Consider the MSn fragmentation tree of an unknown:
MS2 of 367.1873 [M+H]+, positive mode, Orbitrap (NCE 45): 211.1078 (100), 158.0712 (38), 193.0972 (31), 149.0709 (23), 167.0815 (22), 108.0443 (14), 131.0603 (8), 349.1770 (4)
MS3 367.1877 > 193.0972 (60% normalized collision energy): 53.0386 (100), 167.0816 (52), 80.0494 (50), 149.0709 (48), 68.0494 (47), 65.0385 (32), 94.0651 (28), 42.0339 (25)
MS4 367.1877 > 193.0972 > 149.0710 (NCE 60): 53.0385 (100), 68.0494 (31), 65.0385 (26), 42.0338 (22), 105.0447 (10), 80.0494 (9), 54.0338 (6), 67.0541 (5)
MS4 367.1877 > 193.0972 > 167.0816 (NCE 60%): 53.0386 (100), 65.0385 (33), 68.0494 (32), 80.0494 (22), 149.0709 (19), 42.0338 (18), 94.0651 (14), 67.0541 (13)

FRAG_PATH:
C19H23N6O2+ -(C9H10N4)-> C10H13N2O2+ -(C2H4O)-> C8H9N2O+
C19H23N6O2+ -(C9H10N4)-> C10H13N2O2+ -(C2H2)-> C8H11N2O2+
1. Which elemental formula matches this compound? C19H22N6O2
2. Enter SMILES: CC1Cc2c(C(=O)NCc3cccnc3-n3ccnc3)nn(C)c2C(C)O1
